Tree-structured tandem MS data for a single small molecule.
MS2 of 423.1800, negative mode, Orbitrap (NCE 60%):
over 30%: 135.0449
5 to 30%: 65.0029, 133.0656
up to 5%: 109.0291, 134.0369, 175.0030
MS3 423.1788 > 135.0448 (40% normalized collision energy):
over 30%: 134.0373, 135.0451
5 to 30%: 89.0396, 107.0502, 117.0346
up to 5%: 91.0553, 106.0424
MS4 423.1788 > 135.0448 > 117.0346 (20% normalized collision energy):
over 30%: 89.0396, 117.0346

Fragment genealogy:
C25H27O6- -(C17H20O4)-> C8H7O2- -(H2O)-> C8H5O-
{"adduct": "[M-H]-", "formula": "C25H28O6", "class": "Flavans", "smiles": "CC(C)=CCc1c(O)c(CC=C(C)C)c2c(c1O)C(=O)CC(c1cc(O)cc(O)c1)O2", "name": "Monotesone B", "reported_from": "Monotes engleri"}
